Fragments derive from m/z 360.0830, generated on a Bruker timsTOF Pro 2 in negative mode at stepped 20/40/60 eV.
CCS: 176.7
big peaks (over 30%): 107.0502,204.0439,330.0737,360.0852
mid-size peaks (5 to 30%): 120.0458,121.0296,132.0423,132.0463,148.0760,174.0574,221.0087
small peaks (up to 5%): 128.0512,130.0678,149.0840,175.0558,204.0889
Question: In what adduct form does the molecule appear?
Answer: [M-H]-
Question: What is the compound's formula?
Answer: C14H17F2N3O4S
Question: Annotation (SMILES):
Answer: CCCn1c(CO)nnc1S(=O)(=O)Cc1ccccc1OC(F)F
Question: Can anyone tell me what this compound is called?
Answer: (5-{[2-(difluoromethoxy)phenyl]methanesulfonyl}-4-propyl-4H-1,2,4-triazol-3-yl)methanol
